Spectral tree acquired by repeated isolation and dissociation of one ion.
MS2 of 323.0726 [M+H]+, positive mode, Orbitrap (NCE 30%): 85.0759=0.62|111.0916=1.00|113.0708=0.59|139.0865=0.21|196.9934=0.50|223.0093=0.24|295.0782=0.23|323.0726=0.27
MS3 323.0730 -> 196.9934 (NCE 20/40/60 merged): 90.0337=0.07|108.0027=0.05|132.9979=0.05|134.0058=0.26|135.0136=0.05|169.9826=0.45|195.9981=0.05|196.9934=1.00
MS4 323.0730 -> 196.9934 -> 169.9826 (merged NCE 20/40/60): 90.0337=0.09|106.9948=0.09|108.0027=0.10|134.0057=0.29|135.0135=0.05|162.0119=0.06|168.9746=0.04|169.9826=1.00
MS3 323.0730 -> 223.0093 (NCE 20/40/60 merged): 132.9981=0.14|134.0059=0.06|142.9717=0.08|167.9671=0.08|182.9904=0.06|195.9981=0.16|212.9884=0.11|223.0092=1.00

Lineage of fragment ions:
C14H16ClN4OS+ -(C6H10N2O)-> C8H6ClN2S+ -(CHN)-> C7H5ClNS+
C14H16ClN4OS+ -(C4H8N2O)-> C10H8ClN2S+
Question: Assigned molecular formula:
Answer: C14H15ClN4OS
Question: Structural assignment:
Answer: O=C1CN(C2CN(c3nc4c(Cl)cccc4s3)C2)CCN1
